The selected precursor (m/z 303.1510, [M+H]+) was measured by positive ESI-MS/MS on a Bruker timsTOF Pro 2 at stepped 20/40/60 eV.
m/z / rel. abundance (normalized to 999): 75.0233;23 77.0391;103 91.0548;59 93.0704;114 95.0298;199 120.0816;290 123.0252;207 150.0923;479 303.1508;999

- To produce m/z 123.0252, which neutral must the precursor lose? C10H16N2O
- Which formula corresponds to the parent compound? C17H19FN2O2
- how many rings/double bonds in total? 9
- Groups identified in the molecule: amide; methoxy; benzene ring; pyridine; aryl fluoride
- Compound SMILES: COc1c(C)cnc(CN(C)C(=O)c2cccc(F)c2)c1C
